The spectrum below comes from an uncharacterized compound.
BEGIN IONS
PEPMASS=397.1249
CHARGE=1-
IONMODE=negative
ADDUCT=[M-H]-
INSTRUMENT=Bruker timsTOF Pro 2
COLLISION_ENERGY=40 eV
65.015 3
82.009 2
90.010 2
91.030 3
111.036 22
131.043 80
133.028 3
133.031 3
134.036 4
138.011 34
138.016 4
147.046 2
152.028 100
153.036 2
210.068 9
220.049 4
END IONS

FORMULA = C18H21ClF2N4O2
SMILES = Cn1ncc(C(=O)NCC(c2ccccc2Cl)N2CCOCC2)c1C(F)F
